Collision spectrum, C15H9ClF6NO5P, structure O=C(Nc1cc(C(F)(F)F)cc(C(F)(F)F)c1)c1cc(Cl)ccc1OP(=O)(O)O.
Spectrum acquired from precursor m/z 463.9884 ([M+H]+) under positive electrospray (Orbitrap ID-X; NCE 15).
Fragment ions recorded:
# major (> 30 %)
234.9559 [C7H5ClO5P+]
# moderate (5–30 %)
230.0400 [C8H6F6N+]
# minor (≤ 5 %)
252.9662
